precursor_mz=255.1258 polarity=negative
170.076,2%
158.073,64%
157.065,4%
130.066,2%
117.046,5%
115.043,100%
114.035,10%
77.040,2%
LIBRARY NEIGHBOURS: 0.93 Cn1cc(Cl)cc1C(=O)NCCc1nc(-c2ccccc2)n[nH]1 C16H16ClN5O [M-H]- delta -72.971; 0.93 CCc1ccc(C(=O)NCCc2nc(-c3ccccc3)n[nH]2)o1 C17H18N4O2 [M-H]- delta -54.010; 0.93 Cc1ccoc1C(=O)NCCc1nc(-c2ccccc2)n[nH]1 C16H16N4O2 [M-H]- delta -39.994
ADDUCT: [M-H]-
CANDIDATE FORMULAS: C14H16N4O (+2.6 ppm), C14H24S2 (+4.4 ppm), C13H21ClN2O (-4.5 ppm), C10H22ClFN2O2 (-9.0 ppm); 14 CHNOPSFCl formulas within 10 ppm
FORMULA: C14H16N4O
FRAGMENTS: 158.073 C9H8N3-
SMILES: c1(-c2ccccc2)n[nH]c(CCNC(=O)C2CC2)n1
NAME: N-[2-(3-phenyl-1H-1,2,4-triazol-5-yl)ethyl]cyclopropanecarboxamide
INSTRUMENT: Bruker timsTOF Pro 2
COLLISION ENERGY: 60 eV
CCS: 166.8
